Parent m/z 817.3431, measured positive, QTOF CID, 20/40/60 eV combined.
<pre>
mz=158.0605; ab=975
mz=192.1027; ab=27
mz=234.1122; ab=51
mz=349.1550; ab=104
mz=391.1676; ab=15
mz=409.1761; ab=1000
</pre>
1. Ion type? [2M+H]+
2. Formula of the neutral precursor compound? C23H24N2O5
3. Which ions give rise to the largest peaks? 409.1761 C23H25N2O5+, 349.1550 C21H21N2O3+, 158.0605 C10H8NO+
4. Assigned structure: COc1cc2c(cc1OC)C(CC(=O)O)N(C(=O)c1cn(C)c3ccccc13)CC2
